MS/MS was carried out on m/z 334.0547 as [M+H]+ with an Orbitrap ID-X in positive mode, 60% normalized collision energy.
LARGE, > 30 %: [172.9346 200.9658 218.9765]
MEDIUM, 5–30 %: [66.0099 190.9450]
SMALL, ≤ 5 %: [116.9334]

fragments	200.9658 C6H6BrN2O+; 172.9346 C4H2BrN2O+
formula	C15H16BrN3O
rdbe	9
smiles	c1(C(=O)Nc2ccc3c(c2)CCC3)nn(CC)cc1Br
name	4-bromo-N-(2,3-dihydro-1H-inden-5-yl)-1-ethyl-1H-pyrazole-3-carboxamide
